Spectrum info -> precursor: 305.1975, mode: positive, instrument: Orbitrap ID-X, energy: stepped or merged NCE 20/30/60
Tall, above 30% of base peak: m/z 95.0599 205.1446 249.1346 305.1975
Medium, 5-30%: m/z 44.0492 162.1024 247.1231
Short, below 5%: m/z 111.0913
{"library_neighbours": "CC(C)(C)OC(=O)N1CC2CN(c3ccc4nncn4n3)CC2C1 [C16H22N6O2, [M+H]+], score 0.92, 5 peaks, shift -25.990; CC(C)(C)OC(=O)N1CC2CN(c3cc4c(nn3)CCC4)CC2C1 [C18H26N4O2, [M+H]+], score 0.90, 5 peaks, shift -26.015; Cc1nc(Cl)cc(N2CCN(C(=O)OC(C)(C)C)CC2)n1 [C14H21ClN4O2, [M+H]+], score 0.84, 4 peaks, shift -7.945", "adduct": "[M+H]+", "neutral_mass": "304.1899", "candidate_formulas": "C16H24N4O2 (+1.0 ppm), C9H24N10S (-1.3 ppm), C16H32OS2 (+2.5 ppm), C13H25FN4O3 (-2.8 ppm), C11H25ClN8 (+3.8 ppm); 6 CHNOPSFCl formulas within 5 ppm", "formula": "C16H24N4O2", "fragments": "249.1346 C12H17N4O2+, 205.1446 C11H17N4+, 162.1024 C9H12N3+, 111.0913 C6H11N2+, 95.0599 C5H7N2+, 44.0492 C2H6N+", "smiles": "Cc1cc(N2CC3CN(C(=O)OC(C)(C)C)CC3C2)ncn1", "name": "tert-butyl 5-(6-methylpyrimidin-4-yl)hexahydropyrrolo[3,4-c]pyrrole-2(1H)-carboxylate"}
